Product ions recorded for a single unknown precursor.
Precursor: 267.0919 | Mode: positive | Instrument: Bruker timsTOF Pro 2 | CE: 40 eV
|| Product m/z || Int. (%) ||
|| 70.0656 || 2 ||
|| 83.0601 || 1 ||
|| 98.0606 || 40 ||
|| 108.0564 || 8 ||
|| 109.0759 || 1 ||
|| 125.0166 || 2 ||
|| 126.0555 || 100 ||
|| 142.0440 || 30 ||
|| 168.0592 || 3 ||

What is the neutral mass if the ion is [M+H]+? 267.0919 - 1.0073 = 266.0846 Da.
Taking C11H14N4O2S from the 26 candidates at 10 ppm (+3.3 ppm error, RDBE 7).
Annotated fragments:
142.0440 C5H8N3S+, loss of C6H7NO2
126.0555 C6H8NO2+, loss of C5H7N3S
108.0564 C5H6N3+, loss of C6H9NO2S
98.0606 C5H8NO+, loss of C6H7N3OS
Rough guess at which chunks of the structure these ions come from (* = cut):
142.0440 *Sc1nc(C)cc(N)n1
126.0555 *CCN1C(=O)CCC1=O
108.0564 *c1nc(C)cc(N)n1
Candidate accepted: N1(CCSc2nc(C)cc(N)n2)C(=O)CCC1=O, C11H14N4O2S.
